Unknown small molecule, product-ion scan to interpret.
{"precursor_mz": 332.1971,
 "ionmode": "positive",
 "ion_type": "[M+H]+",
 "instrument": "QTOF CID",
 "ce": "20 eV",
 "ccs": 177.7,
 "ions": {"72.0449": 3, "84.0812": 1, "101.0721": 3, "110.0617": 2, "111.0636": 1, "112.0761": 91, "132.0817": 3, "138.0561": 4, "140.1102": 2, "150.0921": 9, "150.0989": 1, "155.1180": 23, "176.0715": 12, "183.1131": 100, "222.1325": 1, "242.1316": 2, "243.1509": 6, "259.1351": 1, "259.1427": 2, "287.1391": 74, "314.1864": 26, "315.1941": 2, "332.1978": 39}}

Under [M+H]+, neutral M equals 332.1971 - 1.0073 = 331.1898 Da.
Taking C18H25N3O3 from the 23 candidates at 10 ppm (+0.7 ppm error, RDBE 8).
Main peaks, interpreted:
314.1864 C18H24N3O2+, loss of water (H2O)
287.1391 C16H19N2O3+, loss of dimethylamine or ethylamine (C2H7N)
243.1509 C15H19N2O+, loss of C3H7NO2
183.1131 C9H15N2O2+, loss of C9H11NO
176.0715 C10H10NO2+, loss of C8H16N2O
155.1180 C8H15N2O+, loss of C10H11NO2
150.0921 C9H12NO+, loss of C9H14N2O2
138.0561 C7H8NO2+, loss of C11H18N2O
112.0761 C6H10NO+, loss of C12H16N2O2
Fragment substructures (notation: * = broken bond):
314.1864 *c1cccc2c1N(C(=O)C1CCN(C(=O)N(C)C)CC1)CCC2
287.1391 *C(=O)N1CCC(C(=O)N2CCCc3cccc(O)c32)CC1
243.1509 *c1cccc2c1N(C(=O)C1CCN(*)CC1)CCC2
183.1131 *C(=O)C1CCN(C(=O)N(C)C)CC1
In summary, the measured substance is CN(C)C(=O)N1CCC(C(=O)N2CCCc3cccc(O)c32)CC1, of composition C18H25N3O3.
